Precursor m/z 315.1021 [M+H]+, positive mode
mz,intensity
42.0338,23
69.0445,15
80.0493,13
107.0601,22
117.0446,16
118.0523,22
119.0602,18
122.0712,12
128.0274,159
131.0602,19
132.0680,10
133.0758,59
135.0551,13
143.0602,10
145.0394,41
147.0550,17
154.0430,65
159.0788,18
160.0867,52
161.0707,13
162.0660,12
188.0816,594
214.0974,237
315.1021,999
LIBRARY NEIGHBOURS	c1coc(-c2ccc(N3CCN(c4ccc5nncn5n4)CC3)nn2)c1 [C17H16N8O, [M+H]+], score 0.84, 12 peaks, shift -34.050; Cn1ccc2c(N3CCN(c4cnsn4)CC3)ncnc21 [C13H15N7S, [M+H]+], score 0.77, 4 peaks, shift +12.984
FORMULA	C14H14N6OS
GROUPS	piperazine; furan
SMILES	C1CN(c2ccc(-c3ccco3)nn2)CCN1c1nncs1
INSTRUMENT	Orbitrap ID-X
COLLISION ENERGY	NCE 20/45/60 merged
